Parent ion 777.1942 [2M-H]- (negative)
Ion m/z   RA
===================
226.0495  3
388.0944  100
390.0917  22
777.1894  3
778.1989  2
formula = C18H19ClF3NO3
precursor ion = C36H37Cl2F6N2O6-
instrument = Bruker timsTOF Pro 2
collision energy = stepped 20/40/60 eV
ccs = 252.8
